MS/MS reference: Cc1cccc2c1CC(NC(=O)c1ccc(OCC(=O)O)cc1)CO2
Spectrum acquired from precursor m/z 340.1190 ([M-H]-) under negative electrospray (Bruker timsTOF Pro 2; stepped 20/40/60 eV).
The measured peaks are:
340.1202 20
282.1144 999
162.0924 43
136.0402 84
121.0656 104
118.0296 163
93.0352 122
